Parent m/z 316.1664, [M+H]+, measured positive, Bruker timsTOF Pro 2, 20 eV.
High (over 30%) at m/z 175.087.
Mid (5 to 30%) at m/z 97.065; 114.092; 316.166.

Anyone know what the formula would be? C17H21N3O3. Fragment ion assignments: 175.087 C10H11N2O+, 114.092 C6H12NO+, 97.065 C6H9O+. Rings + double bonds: 9. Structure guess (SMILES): Cc1ccc(NC(=O)C(N)C2CCOCC2)cc1-c1ncco1.
